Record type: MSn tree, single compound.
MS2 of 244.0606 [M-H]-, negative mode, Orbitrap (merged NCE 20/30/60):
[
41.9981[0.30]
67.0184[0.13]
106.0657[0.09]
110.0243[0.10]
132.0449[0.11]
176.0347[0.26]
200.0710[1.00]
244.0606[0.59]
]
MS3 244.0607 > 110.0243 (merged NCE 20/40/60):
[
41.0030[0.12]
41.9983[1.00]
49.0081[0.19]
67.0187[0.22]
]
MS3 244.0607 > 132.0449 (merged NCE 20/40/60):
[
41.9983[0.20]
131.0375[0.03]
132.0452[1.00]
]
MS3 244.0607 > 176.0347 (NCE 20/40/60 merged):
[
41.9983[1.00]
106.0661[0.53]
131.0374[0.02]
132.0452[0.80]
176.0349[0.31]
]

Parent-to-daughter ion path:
C13H10NO4- -(C8H6O2)-> C5H4NO2-
C13H10NO4- -(C5H4O3)-> C8H6NO-
C13H10NO4- -(C4H4O)-> C9H6NO3-
Formula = C13H11NO4
Smiles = Cc1ccc(C(=O)O)cc1NC(=O)c1ccco1
